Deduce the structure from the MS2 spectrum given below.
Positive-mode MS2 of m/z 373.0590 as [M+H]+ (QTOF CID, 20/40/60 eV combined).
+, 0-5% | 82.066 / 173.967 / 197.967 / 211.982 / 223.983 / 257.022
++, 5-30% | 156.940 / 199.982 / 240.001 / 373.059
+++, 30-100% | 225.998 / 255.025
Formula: C13H15BrF2N6
Smiles: n1ccn(C(F)F)c1CN1CCN(c2ncc(Br)cn2)CC1
